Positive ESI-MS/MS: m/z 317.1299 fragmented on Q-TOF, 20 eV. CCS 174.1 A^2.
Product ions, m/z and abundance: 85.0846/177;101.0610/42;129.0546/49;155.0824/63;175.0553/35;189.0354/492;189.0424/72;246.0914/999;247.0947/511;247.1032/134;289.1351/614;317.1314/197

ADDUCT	[M+H]+
FORMULA	C17H17FN2O3
GROUPS	amide; lactam; benzene ring; furan; aryl fluoride
SMILES	CC1C(=O)NCCCN1C(=O)c1ccc(-c2ccc(F)cc2)o1
